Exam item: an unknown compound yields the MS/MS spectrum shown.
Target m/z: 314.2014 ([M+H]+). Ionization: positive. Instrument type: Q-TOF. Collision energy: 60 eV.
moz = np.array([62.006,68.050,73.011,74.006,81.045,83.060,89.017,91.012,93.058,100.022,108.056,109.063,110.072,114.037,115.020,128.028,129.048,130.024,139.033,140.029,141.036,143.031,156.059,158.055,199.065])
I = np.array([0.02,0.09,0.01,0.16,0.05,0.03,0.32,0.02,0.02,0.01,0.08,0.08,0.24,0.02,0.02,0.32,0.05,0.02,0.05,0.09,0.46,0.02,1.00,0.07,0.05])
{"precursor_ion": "C14H28N5OS+", "fragments": "156.059 C6H10N3S+; 140.029 C5H6N3S+; 128.028 C4H6N3S+; 81.045 C4H5N2+; 68.050 C4H6N+", "formula": "C14H27N5OS", "rdbe": "4", "groups": "urea; thioether", "smiles": "N(CCCc1nnc(SC)n1CC(C)C)C(=O)NC(C)C"}
